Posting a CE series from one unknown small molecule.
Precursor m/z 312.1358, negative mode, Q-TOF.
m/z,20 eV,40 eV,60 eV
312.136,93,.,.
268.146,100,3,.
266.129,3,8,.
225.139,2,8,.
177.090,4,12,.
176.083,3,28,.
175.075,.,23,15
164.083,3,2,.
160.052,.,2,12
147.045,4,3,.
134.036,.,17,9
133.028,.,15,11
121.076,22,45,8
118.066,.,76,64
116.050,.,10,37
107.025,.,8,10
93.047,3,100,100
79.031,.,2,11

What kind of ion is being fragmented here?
[M-H]-
Give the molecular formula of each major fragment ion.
268.146 C16H18N3O-; 176.083 C9H10N3O-; 160.052 C8H6N3O-; 134.036 C6H4N3O-; 121.076 C7H9N2-; 118.066 C8H8N-; 116.050 C8H6N-; 79.031 C4H3N2-
Neutral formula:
C17H19N3O3
Candidate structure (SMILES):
CC(C)c1ncncc1C(=O)NC(Cc1ccccc1)C(=O)O
